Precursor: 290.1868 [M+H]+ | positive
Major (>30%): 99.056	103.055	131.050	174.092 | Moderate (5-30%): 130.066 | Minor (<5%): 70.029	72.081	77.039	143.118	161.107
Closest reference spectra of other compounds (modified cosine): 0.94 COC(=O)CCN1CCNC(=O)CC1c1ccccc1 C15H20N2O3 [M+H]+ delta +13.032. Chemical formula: C16H23N3O2. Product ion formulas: 174.092 C11H12NO+, 131.050 C9H7O+, 130.066 C9H8N+, 103.055 C8H7+, 99.056 C4H7N2O+, 77.039 C6H5+. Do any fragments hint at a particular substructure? 77.039 = phenyl. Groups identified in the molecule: amide; lactam; tertiary amine; benzene ring. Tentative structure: CCCNC(=O)CN1CCNC(=O)CC1c1ccccc1. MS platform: Bruker timsTOF Pro 2. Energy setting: 40 eV. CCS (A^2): 183.3.
